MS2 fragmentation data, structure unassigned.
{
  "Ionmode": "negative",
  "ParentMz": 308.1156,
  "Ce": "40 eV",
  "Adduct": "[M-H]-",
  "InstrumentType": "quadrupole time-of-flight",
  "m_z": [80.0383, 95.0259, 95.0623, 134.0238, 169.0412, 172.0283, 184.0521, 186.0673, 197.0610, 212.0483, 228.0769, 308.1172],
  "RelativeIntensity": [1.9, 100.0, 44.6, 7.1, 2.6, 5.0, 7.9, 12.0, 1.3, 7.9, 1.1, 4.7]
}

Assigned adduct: [M-H]-. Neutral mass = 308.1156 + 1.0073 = 309.1229 Da.
Formula: C16H15N5O2, +1.0 ppm, RDBE 12 (one of 31 candidates at 10 ppm).
With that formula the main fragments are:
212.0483 C11H6N3O2-, loss of C5H8N2
186.0673 C10H8N3O-, loss of C6H6N2O
184.0521 C10H6N3O-, loss of C6H8N2O
95.0623 C5H7N2-, loss of C11H7N3O2
95.0259 C4H3N2O-, loss of C12H11N3O
Annotated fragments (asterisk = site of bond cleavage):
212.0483 *C(=O)Nc1cccc(Oc2cnccn2)c1
186.0673 *Nc1cccc(Oc2cnccn2)c1
184.0521 *Nc1cccc(Oc2cnccn2)c1
95.0623 *c1cnn(C)c1C
Record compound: 1,5-dimethyl-N-[3-(pyrazin-2-yloxy)phenyl]-1H-pyrazole-4-carboxamide [C16H15N5O2] Cc1c(C(=O)Nc2cccc(Oc3cnccn3)c2)cnn1C
